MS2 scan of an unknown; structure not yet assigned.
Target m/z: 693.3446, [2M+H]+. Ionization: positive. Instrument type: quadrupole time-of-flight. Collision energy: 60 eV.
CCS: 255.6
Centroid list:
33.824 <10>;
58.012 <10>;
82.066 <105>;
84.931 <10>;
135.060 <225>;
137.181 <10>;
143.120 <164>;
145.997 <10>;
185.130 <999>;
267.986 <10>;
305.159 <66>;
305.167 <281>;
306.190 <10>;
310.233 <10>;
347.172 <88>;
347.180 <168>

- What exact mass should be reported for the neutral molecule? 346.1693
- Precursor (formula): C38H47F2N4O6+
- Product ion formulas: 185.130 C9H17N2O2+, 143.120 C7H15N2O+, 135.060 C9H8F+, 82.066 C5H8N+
- Provide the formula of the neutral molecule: C19H23FN2O3
- Molecular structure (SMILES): C(=Cc1ccccc1F)CC(=O)N1CCC2OCCN(C(C)=O)C2C1
